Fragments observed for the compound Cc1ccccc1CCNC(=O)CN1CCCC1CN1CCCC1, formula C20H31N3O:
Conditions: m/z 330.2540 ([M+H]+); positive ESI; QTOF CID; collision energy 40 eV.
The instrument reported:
96.081(1.000) = C6H10N+
259.181(0.222) = C16H23N2O+
112.076(0.115) = C6H10NO+
119.086(0.102) = C9H11+
98.097(0.076) = C6H12N+
148.113(0.069) = C10H14N+
124.076(0.060) = C7H10NO+
229.170(0.055) = C15H21N2+
84.081(0.038) = C5H10N+
205.134(0.033) = C12H17N2O+
CCS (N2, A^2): 177.5
